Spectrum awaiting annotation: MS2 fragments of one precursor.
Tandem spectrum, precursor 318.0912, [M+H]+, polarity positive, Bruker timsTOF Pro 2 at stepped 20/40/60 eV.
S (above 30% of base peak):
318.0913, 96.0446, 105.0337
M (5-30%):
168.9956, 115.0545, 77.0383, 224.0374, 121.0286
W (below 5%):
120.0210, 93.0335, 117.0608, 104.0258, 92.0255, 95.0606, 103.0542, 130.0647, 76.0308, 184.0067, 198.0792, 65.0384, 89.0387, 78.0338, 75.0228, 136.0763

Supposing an [M+H]+ ion, M works out to 318.0912 - 1.0073 = 317.0839 Da.
Taking C15H15N3O3S from the 59 candidates at 10 ppm (+1.6 ppm error, RDBE 10).
Consistent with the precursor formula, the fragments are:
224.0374 C10H10NO3S+, loss of C5H6N2
168.9956 C7H5O3S+, loss of C8H11N3
105.0337 C7H5O+, loss of C8H11N3O2S; benzoyl
77.0383 C6H5+, loss of C9H11N3O3S; phenyl
Substructures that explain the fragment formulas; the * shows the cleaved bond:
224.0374 *C(=O)c1cccc(S(=O)(=O)NCC=C)c1
168.9956 *C(=O)c1cccc(S(*)(=O)=O)c1
105.0337 *C(=O)c1cccc(*)c1
77.0383 *c1cccc(*)c1
In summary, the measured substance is C=CCNS(=O)(=O)c1cccc(C(=O)Nc2ccncc2)c1, of composition C15H15N3O3S.
